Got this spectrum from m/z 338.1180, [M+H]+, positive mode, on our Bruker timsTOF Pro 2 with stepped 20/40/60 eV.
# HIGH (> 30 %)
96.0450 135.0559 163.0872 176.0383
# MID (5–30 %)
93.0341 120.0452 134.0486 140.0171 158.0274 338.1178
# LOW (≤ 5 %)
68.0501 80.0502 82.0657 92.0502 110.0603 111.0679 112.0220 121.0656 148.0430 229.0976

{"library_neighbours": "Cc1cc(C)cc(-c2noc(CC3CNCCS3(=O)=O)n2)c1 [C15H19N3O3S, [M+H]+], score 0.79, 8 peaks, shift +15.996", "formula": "C15H19N3O4S", "precursor_ion": "C15H20N3O4S+", "smiles": "CCOc1ccccc1-c1noc(CC2CNCCS2(=O)=O)n1", "name": "2-{[3-(2-ethoxyphenyl)-1,2,4-oxadiazol-5-yl]methyl}-1lambda6-thiomorpholine-1,1-dione"}
